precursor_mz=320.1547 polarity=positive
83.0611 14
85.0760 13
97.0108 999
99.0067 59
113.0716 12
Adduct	[M+H]+
Neutral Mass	319.1467
Candidate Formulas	C15H21N5OS (+2.3 ppm), C14H23ClFN3O2 (+3.6 ppm), C16H22N3O2P (+7.7 ppm); 32 CHNOPSFCl formulas within 10 ppm
Formula	C15H21N5OS
Fragments	97.0108 C5H5S+
Groups	tertiary amine; urea; piperazine; thiophene; imidazole
Smiles	C1CN(C(=O)NCCn2ccnc2)CCN1Cc1ccsc1
Instrument	Bruker timsTOF Pro 2
Collision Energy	60 eV
Ccs	167.6
